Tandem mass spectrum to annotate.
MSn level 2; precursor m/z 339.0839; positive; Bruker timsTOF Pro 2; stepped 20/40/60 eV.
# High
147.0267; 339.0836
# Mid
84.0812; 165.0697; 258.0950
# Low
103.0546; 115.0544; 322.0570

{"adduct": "[M+H]+", "formula": "C15H18N2O3S2", "smiles": "NS(=O)(=O)C1CCCN(C(=O)Cc2csc3ccccc23)C1"}
